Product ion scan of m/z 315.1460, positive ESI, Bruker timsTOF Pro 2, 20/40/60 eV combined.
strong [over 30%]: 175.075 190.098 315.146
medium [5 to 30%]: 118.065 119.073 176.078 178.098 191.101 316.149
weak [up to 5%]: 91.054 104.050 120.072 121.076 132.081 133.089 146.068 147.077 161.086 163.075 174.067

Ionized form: [M+H]+. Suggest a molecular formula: C16H18N4O3. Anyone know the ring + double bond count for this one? 10. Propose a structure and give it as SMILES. Cc1nc2c(c(C)c1CNC(=O)Cc1ccco1)c(=O)[nH]n2C.
